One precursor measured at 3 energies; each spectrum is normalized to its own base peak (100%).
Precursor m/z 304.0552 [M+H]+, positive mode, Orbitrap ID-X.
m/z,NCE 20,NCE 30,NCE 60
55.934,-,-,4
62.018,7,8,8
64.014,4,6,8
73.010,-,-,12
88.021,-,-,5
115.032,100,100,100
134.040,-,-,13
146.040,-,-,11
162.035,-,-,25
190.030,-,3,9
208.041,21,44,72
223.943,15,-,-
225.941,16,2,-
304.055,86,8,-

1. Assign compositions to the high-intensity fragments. 162.035 C9H5FNO+; 146.040 C9H5FN+; 134.040 C8H5FN+; 115.032 C4H7N2S+
2. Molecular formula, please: C14H10FN3O2S
3. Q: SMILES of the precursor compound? Cc1cnc(NC(=O)c2c[nH]c3c(F)cccc3c2=O)s1
